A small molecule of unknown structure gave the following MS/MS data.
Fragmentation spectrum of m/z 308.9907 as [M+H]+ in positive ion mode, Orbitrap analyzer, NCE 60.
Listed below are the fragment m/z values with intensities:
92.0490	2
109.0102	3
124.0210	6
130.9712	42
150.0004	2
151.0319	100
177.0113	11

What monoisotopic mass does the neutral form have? 307.9845
Fragment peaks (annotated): 177.0113 C8H5N2OS+; 151.0319 C7H7N2S+; 130.9712 C5H4ClS+
Fragment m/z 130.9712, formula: C5H4ClS+
Proposed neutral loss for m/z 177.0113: C5H5ClS
Which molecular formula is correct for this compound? C13H9ClN2OS2
What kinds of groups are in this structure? amide; benzene ring; thiophene; thiazole; aryl chloride
Putative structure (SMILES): O=C(Cc1ccc(Cl)s1)Nc1nc2ccccc2s1
